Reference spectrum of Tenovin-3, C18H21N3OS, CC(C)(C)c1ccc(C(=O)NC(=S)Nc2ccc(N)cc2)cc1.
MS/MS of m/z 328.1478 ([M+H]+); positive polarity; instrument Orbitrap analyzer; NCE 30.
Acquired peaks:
178.1230 100 C11H16NO+
161.0962 67 C11H13O+
151.0325 56 C7H7N2S+
57.0698 11 C4H9+
109.0759 9 C6H9N2+
122.0600 7 C7H8NO+
